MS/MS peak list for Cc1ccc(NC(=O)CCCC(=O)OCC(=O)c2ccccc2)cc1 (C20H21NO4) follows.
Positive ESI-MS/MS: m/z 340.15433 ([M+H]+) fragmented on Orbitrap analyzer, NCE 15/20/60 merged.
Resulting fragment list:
55.01772 : 0.040 | 91.05406 : 0.160 | 106.06496 : 0.307
108.08061 : 0.078 | 119.04893 : 0.098 | 134.05988 : 0.256
176.10701 : 0.298 | 204.10186 : 1.000 | 233.08095 : 0.081
